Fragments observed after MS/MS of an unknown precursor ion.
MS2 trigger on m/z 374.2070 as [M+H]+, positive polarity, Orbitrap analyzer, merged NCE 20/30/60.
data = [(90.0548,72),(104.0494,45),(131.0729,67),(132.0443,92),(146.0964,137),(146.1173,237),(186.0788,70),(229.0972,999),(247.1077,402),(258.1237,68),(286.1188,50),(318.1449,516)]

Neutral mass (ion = [M+H]+): 374.2070 - 1.0073 = 373.1997 Da.
Formula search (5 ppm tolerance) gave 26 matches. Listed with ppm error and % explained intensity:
C10H25F2N9O4 -0.1 ppm, 88%
C20H27N3O4 -1.2 ppm, 100%
C11H29FN7O4P -1.5 ppm, 88%
Best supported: C20H27N3O4, mass error -1.2 ppm, RDBE 9.
Product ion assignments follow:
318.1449 C16H20N3O4+, loss of C4H8
286.1188 C15H16N3O3+, loss of C5H12O
258.1237 C14H16N3O2+, loss of C6H12O2
229.0972 C13H13N2O2+, loss of C7H15NO2
186.0788 C11H10N2O+, loss of C9H18NO3
146.1173 C7H16NO2+, loss of C13H12N2O2
90.0548 C3H8NO2+, loss of C17H20N2O2
What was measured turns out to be C(C)(C)c1ccc(-n2cc(O)c(C(=O)N(CC(=O)OC)C(C)CC)n2)cc1, i.e. C20H27N3O4.
